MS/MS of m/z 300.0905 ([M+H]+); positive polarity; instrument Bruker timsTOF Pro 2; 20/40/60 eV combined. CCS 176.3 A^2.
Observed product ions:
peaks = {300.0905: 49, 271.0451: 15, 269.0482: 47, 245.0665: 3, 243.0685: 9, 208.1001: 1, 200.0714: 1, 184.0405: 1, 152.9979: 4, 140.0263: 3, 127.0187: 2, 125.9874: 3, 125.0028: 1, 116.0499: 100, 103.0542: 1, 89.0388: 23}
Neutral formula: C16H14ClN3O. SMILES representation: CNC(=O)c1ccc(NCc2ccc(C#N)cc2)cc1Cl. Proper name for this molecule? 2-chloro-4-{[(4-cyanophenyl)methyl]amino}-N-methylbenzamide.
